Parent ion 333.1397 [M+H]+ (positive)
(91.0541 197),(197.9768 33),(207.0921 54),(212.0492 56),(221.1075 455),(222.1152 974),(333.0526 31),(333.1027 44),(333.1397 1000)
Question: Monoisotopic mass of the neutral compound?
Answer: 332.1325
Question: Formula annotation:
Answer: C21H17FN2O
Question: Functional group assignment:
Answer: benzene ring; imidazole; aryl fluoride
Question: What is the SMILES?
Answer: Fc1ccc(OCc2nc3ccccc3n2Cc2ccccc2)cc1
Question: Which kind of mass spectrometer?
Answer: Orbitrap ID-X
Question: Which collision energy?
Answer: NCE 20%
